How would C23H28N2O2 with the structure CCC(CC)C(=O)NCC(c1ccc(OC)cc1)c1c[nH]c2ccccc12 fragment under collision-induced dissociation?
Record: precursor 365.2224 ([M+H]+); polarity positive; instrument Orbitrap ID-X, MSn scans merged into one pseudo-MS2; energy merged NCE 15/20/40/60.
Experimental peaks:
41.0386	11	C3H5+
43.0542	22	C3H7+
71.0854	51	C5H11+
77.0385	6	C6H5+
90.0463	5	C7H6+
91.0541	14	C7H7+
99.0804	4	C6H11O+
108.0569	4	C7H8O+
118.0413	3	C8H6O+
118.0651	17	C8H8N+
119.0729	7	C8H9N+
121.0647	15	C8H9O+
135.0679	6
150.0913	100	C9H12NO+
159.0916	5	C10H11N2+
248.1643	74	C15H22NO2+
